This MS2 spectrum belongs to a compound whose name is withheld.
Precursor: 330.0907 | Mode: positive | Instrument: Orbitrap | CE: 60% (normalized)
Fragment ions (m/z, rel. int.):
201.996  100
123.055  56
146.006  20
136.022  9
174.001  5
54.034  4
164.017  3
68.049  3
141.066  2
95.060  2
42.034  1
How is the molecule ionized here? [M+H]+. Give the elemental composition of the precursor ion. C16H16N3O3S+. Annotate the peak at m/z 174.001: C9H4NOS+. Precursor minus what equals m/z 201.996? C6H12N2O. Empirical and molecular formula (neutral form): C16H15N3O3S. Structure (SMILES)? COC(=O)c1sc2ccccc2c1NC(=O)c1c(C)cnn1C.
